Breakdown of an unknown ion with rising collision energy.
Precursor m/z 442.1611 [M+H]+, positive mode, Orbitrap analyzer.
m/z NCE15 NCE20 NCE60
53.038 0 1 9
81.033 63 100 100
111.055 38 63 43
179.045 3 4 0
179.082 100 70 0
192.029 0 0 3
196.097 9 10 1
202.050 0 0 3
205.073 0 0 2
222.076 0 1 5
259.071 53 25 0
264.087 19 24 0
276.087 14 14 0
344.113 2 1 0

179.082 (C9H11N2O2+) is most intense at low collision energy but is overtaken by 81.033 (C5H5O+) at high collision energy.
fragments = 276.087 C14H14NO5+; 264.087 C13H14NO5+; 259.071 C13H11N2O4+; 179.082 C9H11N2O2+; 111.055 C5H7N2O+; 81.033 C5H5O+
formula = C22H23N3O7
smiles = COc1cc(NC(=O)C2C3C=CC4(CN(c5cc(C)on5)C(=O)C24)O3)cc(OC)c1OC
